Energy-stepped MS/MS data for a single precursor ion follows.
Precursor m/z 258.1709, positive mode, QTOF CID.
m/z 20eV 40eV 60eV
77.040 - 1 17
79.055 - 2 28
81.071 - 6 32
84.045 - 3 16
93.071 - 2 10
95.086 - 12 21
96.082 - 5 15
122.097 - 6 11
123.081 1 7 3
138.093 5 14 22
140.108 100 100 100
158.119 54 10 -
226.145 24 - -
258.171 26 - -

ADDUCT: [M+H]+
FRAGMENTS: 226.145 C12H20NO3+; 158.119 C8H16NO2+; 140.108 C8H14NO+; 138.093 C8H12NO+; 122.097 C8H12N+; 96.082 C6H10N+; 95.086 C7H11+; 84.045 C4H6NO+
FORMULA: C13H23NO4
SMILES: COC(C)CC(=O)N1CCCCC1CCC(=O)O
